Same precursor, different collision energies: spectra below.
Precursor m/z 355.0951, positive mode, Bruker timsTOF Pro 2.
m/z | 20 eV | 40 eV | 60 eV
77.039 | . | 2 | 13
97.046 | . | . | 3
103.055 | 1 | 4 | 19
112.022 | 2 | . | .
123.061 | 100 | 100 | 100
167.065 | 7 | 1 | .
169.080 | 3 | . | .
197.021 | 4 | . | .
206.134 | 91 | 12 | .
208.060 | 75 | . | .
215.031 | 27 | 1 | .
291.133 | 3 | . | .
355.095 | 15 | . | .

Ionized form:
[M+H]+
What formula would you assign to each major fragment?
208.060 C11H11FNS+, 123.061 C8H8F+, 77.039 C6H5+
Which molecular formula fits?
C16H19FN2O2S2
SMILES:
S(=O)(=O)(Cc1ccc(C)c(F)c1)N1CCCCC1c1nccs1
